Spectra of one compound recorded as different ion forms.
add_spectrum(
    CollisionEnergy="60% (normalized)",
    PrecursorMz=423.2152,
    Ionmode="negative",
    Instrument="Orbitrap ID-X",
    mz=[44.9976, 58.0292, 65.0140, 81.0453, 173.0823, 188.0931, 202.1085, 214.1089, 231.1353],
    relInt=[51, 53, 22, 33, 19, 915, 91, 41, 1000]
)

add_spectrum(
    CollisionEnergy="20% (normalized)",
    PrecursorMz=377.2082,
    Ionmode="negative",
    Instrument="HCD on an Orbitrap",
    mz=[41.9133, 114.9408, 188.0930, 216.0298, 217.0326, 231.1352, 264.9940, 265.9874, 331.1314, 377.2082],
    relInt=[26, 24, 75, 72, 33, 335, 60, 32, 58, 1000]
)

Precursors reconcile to 378.2170 from 423.2152 as [M+HCOO]-, 378.2155 from 377.2082 as [M-H]-.
- What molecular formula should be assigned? C21H26N6O
- Fragment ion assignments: from the [M+HCOO]- precursor, 231.1353 C11H15N6-, 214.1089 C11H12N5-, 81.0453 C4H5N2-, 58.0292 C2H4NO-
- Structural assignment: Cc1nc(NCCNC(=O)CCCc2ccccc2)cc(-n2ccnc2C)n1
